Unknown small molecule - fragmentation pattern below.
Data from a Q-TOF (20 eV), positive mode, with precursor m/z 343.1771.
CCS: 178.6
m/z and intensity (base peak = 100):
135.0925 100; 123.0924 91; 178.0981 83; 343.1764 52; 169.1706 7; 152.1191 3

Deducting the [M+H]+ adduct from the precursor gives 343.1771 - 1.0073 = 342.1698 Da.
Of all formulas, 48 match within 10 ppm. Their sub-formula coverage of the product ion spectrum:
C11H22N10OS -0.2 ppm, 100%
C15H23FN4O4 -1.5 ppm, 100%
C18H22N4O3 +1.8 ppm, 100%
C13H23ClN8O +4.4 ppm, 100%
Fragment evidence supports C18H22N4O3 and C11H22N10OS equally; accepted formula C18H22N4O3 at +1.8 ppm with RDBE 10.
Subformula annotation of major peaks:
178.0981 C9H12N3O+, loss of C9H11NO2
135.0925 C8H11N2+, loss of C10H12N2O3
123.0924 C7H11N2+, loss of C11H12N2O3
Substructure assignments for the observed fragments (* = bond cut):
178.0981 *C(=O)NCc1cccnc1N(C)C
135.0925 *Cc1cccnc1N(C)C
123.0924 *c1cccnc1N(C)C
The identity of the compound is CN(C)c1ncccc1CNC(=O)NCC1COc2ccccc2O1, formula C18H22N4O3.
